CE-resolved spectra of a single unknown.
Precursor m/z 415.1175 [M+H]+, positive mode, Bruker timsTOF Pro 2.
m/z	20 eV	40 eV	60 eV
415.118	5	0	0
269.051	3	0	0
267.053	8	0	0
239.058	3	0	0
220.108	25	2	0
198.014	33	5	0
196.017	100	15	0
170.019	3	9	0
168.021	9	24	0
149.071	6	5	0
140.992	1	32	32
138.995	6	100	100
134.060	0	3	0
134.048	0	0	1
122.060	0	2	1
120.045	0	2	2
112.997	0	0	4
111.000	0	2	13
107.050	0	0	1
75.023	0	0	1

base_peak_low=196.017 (C9H7ClNO2+); base_peak_high=138.995 (C7H4ClO+)
Fragment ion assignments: 220.108 C11H14N3O2+, 196.017 C9H7ClNO2+, 168.021 C8H7ClNO+, 138.995 C7H4ClO+, 111.000 C6H4Cl+. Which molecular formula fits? C20H19ClN4O4. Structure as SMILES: COc1ccccc1-c1noc(C(C)NC(=O)CNC(=O)c2ccccc2Cl)n1.
